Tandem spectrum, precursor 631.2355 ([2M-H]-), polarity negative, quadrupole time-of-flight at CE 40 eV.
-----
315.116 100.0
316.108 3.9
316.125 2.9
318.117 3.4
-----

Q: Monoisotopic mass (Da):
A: 316.1223
Q: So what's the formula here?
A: C17H17FN2O3
